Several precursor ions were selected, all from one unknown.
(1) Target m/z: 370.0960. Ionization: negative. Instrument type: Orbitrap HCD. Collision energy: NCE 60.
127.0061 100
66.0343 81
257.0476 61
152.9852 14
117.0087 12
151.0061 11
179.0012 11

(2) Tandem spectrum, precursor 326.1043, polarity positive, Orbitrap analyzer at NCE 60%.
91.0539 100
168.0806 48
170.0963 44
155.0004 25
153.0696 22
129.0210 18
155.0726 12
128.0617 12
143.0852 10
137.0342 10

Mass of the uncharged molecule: 325.0978 from 370.0960 as [M+HCOO]-; 325.0970 from 326.1043 as [M+H]+.
formula	C18H16ClN3O
fragments	from the [M+H]+ precursor, 170.0963 C12H12N+; 168.0806 C12H10N+; 155.0004 C6H4ClN2O+; 153.0696 C12H9+; 91.0539 C7H7+
smiles	O=C(Nc1ccc(Cl)nc1)C(Cc1ccccc1)n1cccc1
